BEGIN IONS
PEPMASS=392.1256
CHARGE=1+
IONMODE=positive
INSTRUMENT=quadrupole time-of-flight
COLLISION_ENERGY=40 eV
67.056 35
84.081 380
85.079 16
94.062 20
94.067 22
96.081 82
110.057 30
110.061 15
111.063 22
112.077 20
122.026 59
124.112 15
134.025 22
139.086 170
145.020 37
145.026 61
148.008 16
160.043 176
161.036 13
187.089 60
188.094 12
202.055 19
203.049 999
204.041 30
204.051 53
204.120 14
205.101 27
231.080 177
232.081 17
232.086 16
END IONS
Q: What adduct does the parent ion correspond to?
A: [M+H]+
Q: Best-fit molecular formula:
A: C16H20F3N3O3S
Q: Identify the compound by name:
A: 4-(1,1-dioxo-1lambda6,2-thiazolidin-2-yl)-N-[(2,4,6-trifluorophenyl)methyl]piperidine-1-carboxamide
Q: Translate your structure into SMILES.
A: O=C(NCc1c(F)cc(F)cc1F)N1CCC(N2CCCS2(=O)=O)CC1
